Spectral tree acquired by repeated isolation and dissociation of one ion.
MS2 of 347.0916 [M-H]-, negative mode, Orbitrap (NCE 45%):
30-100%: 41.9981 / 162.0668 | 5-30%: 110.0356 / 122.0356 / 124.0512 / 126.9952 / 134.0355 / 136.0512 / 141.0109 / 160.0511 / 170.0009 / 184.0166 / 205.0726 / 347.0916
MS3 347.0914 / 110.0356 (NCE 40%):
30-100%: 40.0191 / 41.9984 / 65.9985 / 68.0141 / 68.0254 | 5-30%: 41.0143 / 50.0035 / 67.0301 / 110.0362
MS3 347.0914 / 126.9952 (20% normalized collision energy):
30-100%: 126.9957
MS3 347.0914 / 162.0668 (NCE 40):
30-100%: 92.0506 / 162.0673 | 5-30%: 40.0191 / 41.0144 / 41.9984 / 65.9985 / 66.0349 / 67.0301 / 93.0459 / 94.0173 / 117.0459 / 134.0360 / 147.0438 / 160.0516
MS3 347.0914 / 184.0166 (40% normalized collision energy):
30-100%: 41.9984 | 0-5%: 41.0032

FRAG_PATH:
C16H16ClN4O3-, minus C12H12ClNO2 gives C4H4N3O-
C16H16ClN4O3-, minus C10H12N4O2 gives C6H4ClO-
C16H16ClN4O3-, minus C8H8ClNO2 gives C8H8N3O-
C16H16ClN4O3-, minus C8H9N3O gives C8H7ClNO2-
formula: C16H17ClN4O3
smiles: COc1cc(C(=O)NC2CCN(c3cc(=O)[nH]cn3)C2)ccc1Cl
